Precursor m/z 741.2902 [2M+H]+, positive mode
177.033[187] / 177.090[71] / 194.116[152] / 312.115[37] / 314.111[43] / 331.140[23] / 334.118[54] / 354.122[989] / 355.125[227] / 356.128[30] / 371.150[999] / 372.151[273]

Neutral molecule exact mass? 370.1417
What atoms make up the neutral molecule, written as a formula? C17H18F4N4O
Fragment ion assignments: 354.122 C17H16F4N3O+
From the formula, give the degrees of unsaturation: 9
2D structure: Cn1cc(C2NC(=O)CCC2NCc2cc(C(F)(F)F)ccc2F)cn1
Proposed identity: (5R,6S)-5-({[2-fluoro-5-(trifluoromethyl)phenyl]methyl}amino)-6-(1-methyl-1H-pyrazol-4-yl)piperidin-2-one
MS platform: Bruker timsTOF Pro 2
Which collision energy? 20/40/60 eV combined
CCS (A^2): 261.4
